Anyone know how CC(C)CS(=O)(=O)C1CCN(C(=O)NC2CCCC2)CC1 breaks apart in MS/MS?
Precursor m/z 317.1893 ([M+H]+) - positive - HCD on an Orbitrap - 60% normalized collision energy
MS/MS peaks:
abundant [over 30%]: [84.080 [C5H10N+]]
less abundant [5 to 30%]: [42.034 [C2H4N+]; 55.054 [C4H7+]; 56.049 [C3H6N+]; 57.070 [C4H9+]; 67.054 [C5H7+]]
low abundance [up to 5%]: [69.070 [C5H9+]; 85.088 [C5H11N+]; 123.047 [C4H11O2S+]; 206.121 [C9H20NO2S+]]
